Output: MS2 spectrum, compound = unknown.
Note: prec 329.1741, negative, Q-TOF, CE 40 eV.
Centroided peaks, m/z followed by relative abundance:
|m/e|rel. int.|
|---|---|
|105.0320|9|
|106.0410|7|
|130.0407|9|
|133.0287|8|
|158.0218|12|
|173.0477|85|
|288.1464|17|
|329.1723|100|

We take [M-H]-, so the intact neutral weighs 329.1741 + 1.0073 = 330.1814 Da.
For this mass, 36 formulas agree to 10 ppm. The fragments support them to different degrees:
C13H23FN6O3 -0.6 ppm, 86%
C16H22N6O2 +2.9 ppm, 100%
C11H23ClN10 +5.5 ppm, 86%
Scoring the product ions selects C16H22N6O2 (mass error +2.9 ppm, RDBE 9).
Given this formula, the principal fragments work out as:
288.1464 C14H18N5O2-, loss of C2H3N
173.0477 C8H5N4O-, loss of C8H16N2O
130.0407 C7H4N3-, loss of C9H17N3O2
106.0410 C5H4N3-, loss of C11H17N3O2
Cleaved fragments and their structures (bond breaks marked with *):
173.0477 *C(=O)c1c[nH]nc1-c1cnn(C)c1
Identified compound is 1'-methyl-4-{6-methyl-octahydro-2H-pyrido[4,3-b][1,4]oxazine-4-carbonyl}-1H,1'H-3,4'-bipyrazole; C16H22N6O2; CN1CCC2OCCN(C(=O)c3c[nH]nc3-c3cnn(C)c3)C2C1
